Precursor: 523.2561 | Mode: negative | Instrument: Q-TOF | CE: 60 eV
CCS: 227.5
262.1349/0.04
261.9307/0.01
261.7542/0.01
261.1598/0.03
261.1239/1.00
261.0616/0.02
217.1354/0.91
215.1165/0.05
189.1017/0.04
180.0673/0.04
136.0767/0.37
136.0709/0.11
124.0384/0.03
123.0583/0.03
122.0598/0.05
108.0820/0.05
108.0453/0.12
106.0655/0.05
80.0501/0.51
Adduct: [2M-H]-
Formula: C14H18N2O3
Fragments: 261.1239 C14H17N2O3-; 217.1354 C13H17N2O-; 80.0501 C5H6N-
Groups: carboxylic acid; amide; piperidine
Smiles: Cn1cccc1C(=O)N1CCC2(CC1)CC2C(=O)O
